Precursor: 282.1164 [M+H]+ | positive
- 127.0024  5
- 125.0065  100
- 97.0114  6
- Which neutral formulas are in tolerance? C7H19N7OS2 (-0.5 ppm), C14H17ClFN3 (-1.4 ppm), C14H19NO3S (+2.0 ppm), C10H18F2N3O2P (-4.8 ppm), C9H20ClN5OS (+5.0 ppm); 19 CHNOPSFCl formulas within 10 ppm
- Determine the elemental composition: C14H19NO3S
- What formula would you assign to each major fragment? 125.0065 C6H5OS+, 97.0114 C5H5S+
- Equivalents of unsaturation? 6
- Annotated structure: COC(=O)C1(NC(=O)c2sccc2C)CCCCC1
- MS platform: Bruker timsTOF Pro 2
- Which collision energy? 40 eV
- CCS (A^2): 159.6
